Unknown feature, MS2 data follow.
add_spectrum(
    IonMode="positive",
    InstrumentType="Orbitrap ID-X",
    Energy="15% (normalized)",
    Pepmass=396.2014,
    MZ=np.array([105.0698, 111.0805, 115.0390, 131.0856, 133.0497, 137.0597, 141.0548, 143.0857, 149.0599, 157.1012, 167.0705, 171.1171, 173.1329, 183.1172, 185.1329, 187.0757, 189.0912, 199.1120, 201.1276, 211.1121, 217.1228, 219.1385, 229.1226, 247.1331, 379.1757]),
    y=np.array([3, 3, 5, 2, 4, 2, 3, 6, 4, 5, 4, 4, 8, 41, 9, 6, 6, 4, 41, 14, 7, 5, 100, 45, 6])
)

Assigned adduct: [M+NH4]+. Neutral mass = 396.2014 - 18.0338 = 378.1676 Da.
For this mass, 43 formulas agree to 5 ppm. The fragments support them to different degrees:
C20H26O7 -0.7 ppm, 96%
C21H27FO3S +2.9 ppm, 97%
C11H20F2N10O3 -3.2 ppm, 97%
Coverage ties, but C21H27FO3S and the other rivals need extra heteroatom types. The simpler C20H26O7 is right (-0.7 ppm; RDBE 8).
Major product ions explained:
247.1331 C15H19O3+, loss of C5H11NO4
229.1226 C15H17O2+, loss of C5H13NO5
211.1121 C15H15O+, loss of C5H15NO6
201.1276 C14H17O+, loss of C6H13NO6
185.1329 C14H17+, loss of C6H13NO7
183.1172 C14H15+, loss of C6H15NO7
173.1329 C13H17+, loss of C7H13NO7
Q: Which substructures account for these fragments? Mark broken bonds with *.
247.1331 *C1CC(C)=CCCC(CO)=CC2OC(=O)C(=C)C12
229.1226 *CC1=CC2OC(=O)C(=C)C2C(*)CC(C)=CCC1
Class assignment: Prenol lipids / Terpene lactones
Characteristic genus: Centaurea
The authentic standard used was cnicin, C20H26O7, SMILES C=C(C(=O)OC1CC(C)=CCCC(CO)=CC2OC(=O)C(=C)C21)C(O)CO.
